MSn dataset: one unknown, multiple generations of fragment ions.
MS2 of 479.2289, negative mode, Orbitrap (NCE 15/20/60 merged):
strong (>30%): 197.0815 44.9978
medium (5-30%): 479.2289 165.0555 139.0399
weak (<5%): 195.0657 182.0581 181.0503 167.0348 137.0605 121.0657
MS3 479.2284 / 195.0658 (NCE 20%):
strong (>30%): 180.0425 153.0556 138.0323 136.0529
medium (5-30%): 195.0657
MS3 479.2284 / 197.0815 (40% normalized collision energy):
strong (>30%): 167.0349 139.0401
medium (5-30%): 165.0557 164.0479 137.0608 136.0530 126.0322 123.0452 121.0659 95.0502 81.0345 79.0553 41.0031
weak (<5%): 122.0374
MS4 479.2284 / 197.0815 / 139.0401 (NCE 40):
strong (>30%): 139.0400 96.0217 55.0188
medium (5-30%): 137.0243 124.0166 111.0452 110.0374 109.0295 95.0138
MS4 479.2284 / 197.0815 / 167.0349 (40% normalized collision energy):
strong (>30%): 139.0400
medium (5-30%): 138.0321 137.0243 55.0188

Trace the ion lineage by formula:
C25H35O9-, minus C15H24O5 gives C10H11O4-
C25H35O9-, minus C15H22O5 gives C10H13O4-, minus C3H6O gives C7H7O3-
C25H35O9-, minus C15H22O5 gives C10H13O4-, minus C2H6 gives C8H7O4-
Which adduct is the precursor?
[M+HCOO]-
What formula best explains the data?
C24H34O7
2D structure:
COc1c(C)c(C(C)(O)C(O)C(C)=CC(C)=CC2(C)OC(C)C3(C)OC23)oc(=O)c1C
Substance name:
Verrucosidinol
